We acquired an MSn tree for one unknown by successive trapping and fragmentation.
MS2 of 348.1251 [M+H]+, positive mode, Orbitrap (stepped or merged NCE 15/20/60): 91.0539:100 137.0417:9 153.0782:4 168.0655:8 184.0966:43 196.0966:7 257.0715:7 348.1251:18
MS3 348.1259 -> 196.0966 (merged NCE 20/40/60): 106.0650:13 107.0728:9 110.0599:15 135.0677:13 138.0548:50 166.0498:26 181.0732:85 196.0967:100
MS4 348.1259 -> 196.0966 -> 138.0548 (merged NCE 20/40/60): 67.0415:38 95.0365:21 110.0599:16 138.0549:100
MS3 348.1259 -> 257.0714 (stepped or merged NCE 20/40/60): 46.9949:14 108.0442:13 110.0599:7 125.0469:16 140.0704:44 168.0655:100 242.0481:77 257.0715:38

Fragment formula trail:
C18H22NO4S+ -(C8H8OS)-> C10H14NO3+ -(C3H6O)-> C7H8NO2+
C18H22NO4S+ -(C7H7)-> C11H15NO4S+
1. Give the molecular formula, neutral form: C18H21NO4S
2. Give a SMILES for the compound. COc1cc(NC(=O)CSCc2ccccc2)cc(OC)c1OC
3. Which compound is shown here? 2-(benzylsulfanyl)-N-(3,4,5-trimethoxyphenyl)acetamide
